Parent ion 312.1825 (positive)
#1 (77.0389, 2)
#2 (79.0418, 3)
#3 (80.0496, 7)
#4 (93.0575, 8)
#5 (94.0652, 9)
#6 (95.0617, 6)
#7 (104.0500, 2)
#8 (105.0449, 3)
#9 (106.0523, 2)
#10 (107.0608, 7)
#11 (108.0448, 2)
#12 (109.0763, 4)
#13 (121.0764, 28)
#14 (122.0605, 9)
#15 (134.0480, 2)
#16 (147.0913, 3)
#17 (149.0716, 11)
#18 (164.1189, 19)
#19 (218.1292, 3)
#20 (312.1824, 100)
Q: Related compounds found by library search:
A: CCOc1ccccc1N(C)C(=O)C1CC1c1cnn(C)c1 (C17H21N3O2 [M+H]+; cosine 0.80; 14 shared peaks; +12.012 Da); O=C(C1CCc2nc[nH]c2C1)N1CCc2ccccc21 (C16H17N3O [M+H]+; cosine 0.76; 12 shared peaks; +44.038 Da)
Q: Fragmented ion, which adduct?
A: [M+H]+
Q: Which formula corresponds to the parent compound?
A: C17H21N5O
Q: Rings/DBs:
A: 10
Q: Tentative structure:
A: Cn1cc(C2CC2C(=O)N2CCN(c3ccncc3)CC2)cn1
Q: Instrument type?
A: Bruker timsTOF Pro 2
Q: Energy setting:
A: stepped 20/40/60 eV
Q: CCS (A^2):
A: 180.8
